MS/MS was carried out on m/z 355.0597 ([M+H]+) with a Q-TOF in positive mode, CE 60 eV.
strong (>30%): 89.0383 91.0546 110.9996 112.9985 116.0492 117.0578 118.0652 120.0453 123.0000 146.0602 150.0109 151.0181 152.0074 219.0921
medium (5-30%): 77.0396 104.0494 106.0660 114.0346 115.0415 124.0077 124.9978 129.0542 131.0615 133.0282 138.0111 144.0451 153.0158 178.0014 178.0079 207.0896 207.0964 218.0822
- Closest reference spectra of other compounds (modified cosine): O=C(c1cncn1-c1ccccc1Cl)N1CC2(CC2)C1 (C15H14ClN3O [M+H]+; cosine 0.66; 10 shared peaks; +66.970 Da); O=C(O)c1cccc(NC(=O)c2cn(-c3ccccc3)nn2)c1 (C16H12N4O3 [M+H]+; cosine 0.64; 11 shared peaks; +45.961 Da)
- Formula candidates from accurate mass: C13H20FO4PS2 (-0.1 ppm), C17H11ClN4O3 (+1.3 ppm), C12H11FN6O4S (-6.3 ppm), C11H19F4O2PS2 (+6.8 ppm), C9H12ClFN6O6 (+9.4 ppm); 150 CHNOPSFCl formulas within 10 ppm
- what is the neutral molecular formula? C17H11ClN4O3
- Top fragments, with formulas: 117.0578 C8H7N+; 116.0492 C8H6N+; 110.9996 C6H4Cl+; 91.0546 C7H7+; 89.0383 C7H5+
- Substructures: lactone; amide; benzene ring; aryl chloride
- Please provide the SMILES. O=C(Nc1ccc2c(c1)C(=O)OC2)c1cn(-c2cccc(Cl)c2)nn1
- Name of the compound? 1-(3-chlorophenyl)-N-(3-oxo-1,3-dihydro-2-benzofuran-5-yl)-1H-1,2,3-triazole-4-carboxamide
